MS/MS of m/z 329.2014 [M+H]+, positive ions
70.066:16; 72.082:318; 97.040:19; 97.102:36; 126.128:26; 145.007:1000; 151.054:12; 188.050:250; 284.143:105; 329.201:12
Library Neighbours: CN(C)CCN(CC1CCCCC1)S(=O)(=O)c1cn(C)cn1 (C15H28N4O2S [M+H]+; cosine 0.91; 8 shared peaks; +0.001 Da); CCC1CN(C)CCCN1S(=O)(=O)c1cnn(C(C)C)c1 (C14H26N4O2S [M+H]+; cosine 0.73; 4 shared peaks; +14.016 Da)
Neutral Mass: 328.1933
Formula: C15H28N4O2S
Precursor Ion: C15H29N4O2S+
Fragments: 284.143 C13H22N3O2S+; 145.007 C4H5N2O2S+; 97.102 C7H13+; 72.082 C4H10N+
Smiles: CN(C)CCN(CC1CCCCC1)S(=O)(=O)c1cnn(C)c1
Name: N-(cyclohexylmethyl)-N-[2-(dimethylamino)ethyl]-1-methyl-1H-pyrazole-4-sulfonamide
Instrument: Bruker timsTOF Pro 2
Collision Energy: 40 eV
Ccs: 179.4
